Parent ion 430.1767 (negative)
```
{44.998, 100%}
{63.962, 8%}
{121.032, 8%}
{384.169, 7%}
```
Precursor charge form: [M+HCOO]-. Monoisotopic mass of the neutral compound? 385.1784. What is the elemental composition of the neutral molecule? C16H27N5O4S. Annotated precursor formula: C17H28N5O6S-. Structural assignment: CCCCS(=O)(=O)N(C)CC(=O)NCc1nccc(N2CCOCC2)n1. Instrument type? Orbitrap ID-X. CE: NCE 15/20/60 merged.
